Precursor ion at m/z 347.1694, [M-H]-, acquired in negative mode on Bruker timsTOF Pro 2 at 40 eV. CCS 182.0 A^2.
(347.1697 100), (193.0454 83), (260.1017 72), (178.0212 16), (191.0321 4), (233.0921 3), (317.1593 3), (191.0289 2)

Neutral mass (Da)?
348.1762
Formulas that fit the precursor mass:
C18H22F2N4O (+1.5 ppm), C12H24N6O6 (+2.7 ppm), C18H30F2S2 (+2.8 ppm), C15H29ClN4OS (+4.6 ppm); 46 CHNOPSFCl formulas within 10 ppm
Neutral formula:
C18H22F2N4O
Write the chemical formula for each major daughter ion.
260.1017 C14H12F2N3-, 178.0212 C8H2F2N3-
Neutral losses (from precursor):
C4H9NO (morpholine) to 260.1017
Predicted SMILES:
Fc1cc2ncnc(NCC3(N4CCOCC4)CCCC3)c2cc1F
Identified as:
6,7-difluoro-N-{[1-(morpholin-4-yl)cyclopentyl]methyl}quinazolin-4-amine
